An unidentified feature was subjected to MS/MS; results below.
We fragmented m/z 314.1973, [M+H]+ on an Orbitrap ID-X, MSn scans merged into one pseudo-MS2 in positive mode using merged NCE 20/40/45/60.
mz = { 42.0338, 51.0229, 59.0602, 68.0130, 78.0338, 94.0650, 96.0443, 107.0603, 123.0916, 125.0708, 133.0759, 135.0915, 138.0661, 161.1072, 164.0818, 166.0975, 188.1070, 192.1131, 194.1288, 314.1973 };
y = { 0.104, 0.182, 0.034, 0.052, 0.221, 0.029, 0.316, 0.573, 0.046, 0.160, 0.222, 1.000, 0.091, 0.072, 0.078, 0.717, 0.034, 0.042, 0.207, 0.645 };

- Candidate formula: C17H23N5O
- SMILES: CCOc1cc(N2CCCN(c3ccccn3)CC2)nc(C)n1
